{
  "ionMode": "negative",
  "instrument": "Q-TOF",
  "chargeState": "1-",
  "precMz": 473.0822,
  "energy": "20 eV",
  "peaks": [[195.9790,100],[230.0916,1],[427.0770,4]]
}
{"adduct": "[M+HCOO]-", "formula": "C18H16ClF3N4O3", "fragments": "427.0770 C18H15ClF3N4O3-; 195.9790 C6H2ClF3NO-", "smiles": "O=C(NCCOc1ncc(C(F)(F)F)cc1Cl)c1ccnc(NC(=O)C2CC2)c1"}
